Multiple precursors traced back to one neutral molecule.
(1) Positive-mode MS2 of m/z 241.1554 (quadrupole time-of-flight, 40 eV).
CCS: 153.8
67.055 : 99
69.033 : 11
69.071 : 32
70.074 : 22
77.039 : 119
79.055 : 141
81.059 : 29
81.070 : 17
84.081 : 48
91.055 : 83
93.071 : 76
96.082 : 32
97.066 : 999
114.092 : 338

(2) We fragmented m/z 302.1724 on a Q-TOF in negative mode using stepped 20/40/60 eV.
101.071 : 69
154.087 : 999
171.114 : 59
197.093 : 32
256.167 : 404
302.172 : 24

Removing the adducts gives 257.1747 from 241.1554 as [M+H-NH3]+; 257.1742 from 302.1724 as [M+HCOO]-.
{"formula": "C12H23N3O3", "fragments": "from the [M+H-NH3]+ precursor, 114.092 C6H12NO+, 97.066 C6H9O+, 79.055 C6H7+, 77.039 C6H5+, 67.055 C5H7+", "smiles": "CC(C)NC(=O)NC(CC(N)=O)C1CCOCC1", "name": "3-(oxan-4-yl)-3-{[(propan-2-yl)carbamoyl]amino}propanamide"}
